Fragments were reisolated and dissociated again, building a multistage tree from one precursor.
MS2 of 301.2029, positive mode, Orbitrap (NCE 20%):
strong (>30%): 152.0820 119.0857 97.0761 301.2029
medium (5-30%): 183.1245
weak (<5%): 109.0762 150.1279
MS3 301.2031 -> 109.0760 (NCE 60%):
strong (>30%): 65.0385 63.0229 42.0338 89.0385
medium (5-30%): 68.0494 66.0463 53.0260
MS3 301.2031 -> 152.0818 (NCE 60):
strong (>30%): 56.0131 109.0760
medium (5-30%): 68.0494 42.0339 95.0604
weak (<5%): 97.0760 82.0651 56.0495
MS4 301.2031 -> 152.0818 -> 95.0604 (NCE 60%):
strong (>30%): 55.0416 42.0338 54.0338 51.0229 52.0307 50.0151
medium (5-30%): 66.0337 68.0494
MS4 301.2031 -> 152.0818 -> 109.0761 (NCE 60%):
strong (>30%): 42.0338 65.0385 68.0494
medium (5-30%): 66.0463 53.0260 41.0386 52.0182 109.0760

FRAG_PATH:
C17H25N4O+ -(C11H16N2O)-> C6H9N2+
C17H25N4O+ -(C10H15N)-> C7H10N3O+ -(C2H3NO)-> C5H7N2+
C17H25N4O+ -(C10H15N)-> C7H10N3O+ -(CHNO)-> C6H9N2+
Q: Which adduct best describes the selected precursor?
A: [M+H]+
Q: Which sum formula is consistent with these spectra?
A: C17H24N4O
Q: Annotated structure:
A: Cc1cc(CNC(=O)N(C)C(C)c2ccc(C)cc2)n(C)n1
